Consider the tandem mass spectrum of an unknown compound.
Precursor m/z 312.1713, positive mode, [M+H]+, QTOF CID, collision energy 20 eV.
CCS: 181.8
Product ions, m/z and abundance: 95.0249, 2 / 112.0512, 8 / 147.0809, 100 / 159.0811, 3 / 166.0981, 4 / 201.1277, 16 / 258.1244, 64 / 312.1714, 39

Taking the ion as [M+H]+, the neutral mass is 312.1713 - 1.0073 = 311.1640 Da.
Entry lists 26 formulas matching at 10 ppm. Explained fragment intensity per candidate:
C15H22FN3O3 -1.6 ppm, 100%
C18H21N3O2 +2.1 ppm, 100%
C16H26NO3P -3.2 ppm, 100%
Candidate C18H21N3O2 preferred (+2.1 ppm, RDBE 10); candidates such as C15H22FN3O3 achieve the same coverage only with more heteroatom kinds.
Fragment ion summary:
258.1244 C14H16N3O2+, loss of C4H6
166.0981 C8H12N3O+, loss of C10H10O
147.0809 C10H11O+, loss of C8H11N3O
112.0512 C4H6N3O+, loss of C14H16O
Structural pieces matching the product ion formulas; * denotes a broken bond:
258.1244 *n1nccc1C(=O)NC1CCc2cc(O)ccc2C1
166.0981 *NC(=O)c1ccnn1C1CCC1
147.0809 *C1CCc2cc(O)ccc2C1
112.0512 *NC(=O)c1ccnn1*
Final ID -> O=C(NC1CCc2cc(O)ccc2C1)c1ccnn1C1CCC1 | C18H21N3O2
